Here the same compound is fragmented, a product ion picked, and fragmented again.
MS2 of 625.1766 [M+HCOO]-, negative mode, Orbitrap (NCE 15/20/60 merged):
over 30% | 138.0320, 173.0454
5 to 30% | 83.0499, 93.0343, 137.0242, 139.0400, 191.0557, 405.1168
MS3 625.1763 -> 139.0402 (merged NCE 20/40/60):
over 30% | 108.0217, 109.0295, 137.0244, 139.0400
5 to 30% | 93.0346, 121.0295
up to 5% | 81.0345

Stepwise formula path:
C28H33O16- -(C21H26O13)-> C7H7O3-
Formula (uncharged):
C27H32O14
Putative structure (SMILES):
c1c(O)ccc(OC2OC(COC(=O)c3ccccc3)C(O)C(O)C2O)c1COC(=O)C1(O)C(O)CCC(O)C1O
